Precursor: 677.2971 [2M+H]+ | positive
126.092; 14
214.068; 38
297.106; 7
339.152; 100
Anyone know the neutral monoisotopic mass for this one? 338.1442. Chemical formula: C17H20F2N2O3. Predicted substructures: amide, lactam, benzene ring, aryl fluoride. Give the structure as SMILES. CC(C)N1C(=O)CCC1C(=O)NC1(c2c(F)cccc2F)COC1. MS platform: Bruker timsTOF Pro 2. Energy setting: 40 eV. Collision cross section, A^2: 251.7.
